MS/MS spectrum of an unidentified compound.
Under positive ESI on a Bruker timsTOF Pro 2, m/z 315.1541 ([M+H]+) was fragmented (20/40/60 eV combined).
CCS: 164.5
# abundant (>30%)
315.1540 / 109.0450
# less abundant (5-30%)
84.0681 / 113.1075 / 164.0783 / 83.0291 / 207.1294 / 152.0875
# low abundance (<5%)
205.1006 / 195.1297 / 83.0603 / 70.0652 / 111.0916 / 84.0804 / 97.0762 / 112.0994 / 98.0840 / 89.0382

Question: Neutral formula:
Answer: C15H23FN2O2S
Question: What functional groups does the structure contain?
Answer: tertiary amine; benzene ring; piperazine; aryl fluoride
Question: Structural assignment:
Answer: CCS(=O)(=O)CCN1CCN(Cc2ccccc2F)CC1
